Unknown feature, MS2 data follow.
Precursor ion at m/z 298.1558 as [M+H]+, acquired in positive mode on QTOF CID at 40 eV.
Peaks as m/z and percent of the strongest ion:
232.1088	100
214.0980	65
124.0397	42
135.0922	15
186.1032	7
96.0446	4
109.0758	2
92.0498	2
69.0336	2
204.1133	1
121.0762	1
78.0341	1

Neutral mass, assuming [M+H]+: 298.1558 - 1.0073 = 297.1485 Da.
Of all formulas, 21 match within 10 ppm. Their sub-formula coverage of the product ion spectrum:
C17H19N3O2 +2.7 ppm, 100%
C15H24NO3P -2.9 ppm, 99%
C10H16FN9O +7.9 ppm, 100%
Tie-break: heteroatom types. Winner C17H19N3O2 (+2.7 ppm, RDBE 10); runner-up C10H16FN9O needs more element kinds.
Candidate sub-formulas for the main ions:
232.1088 C12H14N3O2+, loss of C5H6
214.0980 C12H12N3O+, loss of C5H8O
186.1032 C11H12N3+, loss of C6H8O2
135.0922 C8H11N2+, loss of C9H9NO2
124.0397 C6H6NO2+, loss of C11H14N2
96.0446 C5H6NO+, loss of C12H14N2O
Give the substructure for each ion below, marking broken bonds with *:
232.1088 *C1C(=O)N(CCNc2cccc(C)n2)C(=O)C1*
135.0922 *CCNc1cccc(C)n1
What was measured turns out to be Cc1cccc(NCCN2C(=O)C3C4C=CC(C4)C3C2=O)n1, i.e. C17H19N3O2.
